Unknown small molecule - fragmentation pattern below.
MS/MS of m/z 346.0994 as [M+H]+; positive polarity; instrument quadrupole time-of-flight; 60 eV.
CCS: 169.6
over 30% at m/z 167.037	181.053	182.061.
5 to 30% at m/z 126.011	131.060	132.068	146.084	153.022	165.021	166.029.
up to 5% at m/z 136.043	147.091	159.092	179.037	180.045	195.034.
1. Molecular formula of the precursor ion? C14H21ClN3O3S+
2. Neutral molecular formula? C14H20ClN3O3S
3. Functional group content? amide, aniline nitrogen, sulfonamide, benzene ring, aryl chloride
4. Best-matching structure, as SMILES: CCS(=O)(=O)N(C)CC(=O)N1CCN(C)c2ccc(Cl)cc21
